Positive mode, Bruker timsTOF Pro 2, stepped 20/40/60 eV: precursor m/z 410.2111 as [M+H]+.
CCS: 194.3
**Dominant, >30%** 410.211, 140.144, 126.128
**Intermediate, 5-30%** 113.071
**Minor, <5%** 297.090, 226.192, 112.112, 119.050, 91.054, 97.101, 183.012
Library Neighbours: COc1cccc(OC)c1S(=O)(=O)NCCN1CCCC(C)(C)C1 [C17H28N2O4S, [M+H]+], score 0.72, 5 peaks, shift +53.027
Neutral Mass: 409.2035
Candidate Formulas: C20H31N3O4S (+0.7 ppm), C10H29F2N9O4S (+1.7 ppm), C26H26F3N (+5.1 ppm), C20H32ClN5S (-7.0 ppm); 83 CHNOPSFCl formulas within 10 ppm
Formula: C20H31N3O4S
Precursor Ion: C20H32N3O4S+
Diagnostic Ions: 91.054 = benzyl/tropylium
Rdbe: 7
Groups: amide; tertiary amine; sulfonamide; benzene ring; piperidine
Smiles: CNC(=O)CN(CCN1CCCC(C)(C)C1)S(=O)(=O)c1cccc2c1OCC2
